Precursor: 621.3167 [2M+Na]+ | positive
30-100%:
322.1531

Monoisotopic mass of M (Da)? 299.1634. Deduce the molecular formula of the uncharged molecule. C17H21N3O2. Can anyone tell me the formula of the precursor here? C34H42N6NaO4+. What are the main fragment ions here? 322.1531 C17H21N3NaO2+. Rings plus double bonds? 9. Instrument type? Bruker timsTOF Pro 2. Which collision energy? 40 eV. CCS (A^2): 258.3.
